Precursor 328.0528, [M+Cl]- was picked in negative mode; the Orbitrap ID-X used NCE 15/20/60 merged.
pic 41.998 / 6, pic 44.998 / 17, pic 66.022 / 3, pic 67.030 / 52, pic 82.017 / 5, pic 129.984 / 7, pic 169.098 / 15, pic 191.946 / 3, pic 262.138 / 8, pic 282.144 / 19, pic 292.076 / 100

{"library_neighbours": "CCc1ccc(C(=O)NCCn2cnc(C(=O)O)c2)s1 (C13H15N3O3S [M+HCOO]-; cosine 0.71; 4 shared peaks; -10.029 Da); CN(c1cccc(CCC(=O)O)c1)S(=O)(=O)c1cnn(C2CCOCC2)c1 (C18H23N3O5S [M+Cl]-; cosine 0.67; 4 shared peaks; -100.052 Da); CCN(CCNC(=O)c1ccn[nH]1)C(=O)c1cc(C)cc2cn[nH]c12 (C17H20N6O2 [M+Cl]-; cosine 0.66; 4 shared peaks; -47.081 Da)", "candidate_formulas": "C13H15N3O3S (0.0 ppm), C7H14F3N3O6 (-0.2 ppm), C7H18Cl2FN5O2 (+4.2 ppm); 23 CHNOPSFCl formulas within 5 ppm", "formula": "C13H15N3O3S", "precursor_ion": "C13H15ClN3O3S-", "neutral_losses": "ClH (hydrogen chloride) to 292.076", "smiles": "c1n[nH]cc1S(=O)(=O)NC1CCc2c(OC)cccc21"}
